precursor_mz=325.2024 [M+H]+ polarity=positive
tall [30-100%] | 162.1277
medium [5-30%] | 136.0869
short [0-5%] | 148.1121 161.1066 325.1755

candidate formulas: C19H24N4O (+0.3 ppm), C16H33FOS2 (-1.7 ppm), C14H24F4N4 (+4.4 ppm); 11 CHNOPSFCl formulas within 5 ppm
formula: C19H24N4O
fragments: 162.1277 C11H16N+; 148.1121 C10H14N+; 136.0869 C7H10N3+
smiles: CCC(Nc1ccc(C)cc1C)C(=O)NN=Cc1cccc(C)n1
instrument: Orbitrap ID-X
collision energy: 30% (normalized)
